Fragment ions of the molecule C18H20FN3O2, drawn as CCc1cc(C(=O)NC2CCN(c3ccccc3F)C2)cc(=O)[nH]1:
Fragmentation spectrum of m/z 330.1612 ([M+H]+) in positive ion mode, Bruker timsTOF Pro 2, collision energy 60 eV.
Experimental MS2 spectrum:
Abundant [above 30% of base peak]: 77.039; 95.030; 122.040; 124.056 | Less abundant [5-30%]: 75.023; 79.055; 94.066; 102.034; 104.051; 109.045; 115.055; 148.056; 149.064; 162.072; 164.088
Ion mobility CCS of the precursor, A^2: 184.4
